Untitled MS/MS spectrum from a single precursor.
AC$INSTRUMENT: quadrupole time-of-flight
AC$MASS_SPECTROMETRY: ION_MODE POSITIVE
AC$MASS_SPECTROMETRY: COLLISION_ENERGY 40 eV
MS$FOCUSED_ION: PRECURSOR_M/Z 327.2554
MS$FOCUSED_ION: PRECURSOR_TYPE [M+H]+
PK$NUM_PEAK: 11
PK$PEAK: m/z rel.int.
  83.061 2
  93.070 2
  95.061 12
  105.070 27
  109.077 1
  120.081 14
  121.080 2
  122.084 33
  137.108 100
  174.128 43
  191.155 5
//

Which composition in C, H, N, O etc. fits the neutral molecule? C20H30N4
Any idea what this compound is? [(3-tert-butyl-1H-pyrazol-4-yl)methyl]({2-[(pyrrolidin-1-yl)methyl]phenyl}methyl)amine
Connectivity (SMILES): CC(C)(C)c1n[nH]cc1CNCc1ccccc1CN1CCCC1
